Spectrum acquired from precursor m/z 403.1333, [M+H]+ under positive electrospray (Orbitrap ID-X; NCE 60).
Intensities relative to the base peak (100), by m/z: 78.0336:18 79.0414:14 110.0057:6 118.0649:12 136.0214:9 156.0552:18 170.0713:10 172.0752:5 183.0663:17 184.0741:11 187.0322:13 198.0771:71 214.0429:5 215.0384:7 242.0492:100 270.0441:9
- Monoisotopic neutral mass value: 402.1263
- Proposed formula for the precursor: C21H19N6OS+
- Assign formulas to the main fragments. 270.0441 C12H8N5OS+, 242.0492 C11H8N5S+, 198.0771 C10H8N5+, 136.0214 C7H6NS+, 118.0649 C8H8N+, 110.0057 C5H4NS+, 79.0414 C5H5N+, 78.0336 C5H4N+
- The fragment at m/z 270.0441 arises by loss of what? C9H11N
- Chemical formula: C21H18N6OS
- Rings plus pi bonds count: 16
- Give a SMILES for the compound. O=C(CSc1nnc2ccc(-c3cccnc3)nn12)N1CCCc2ccccc21
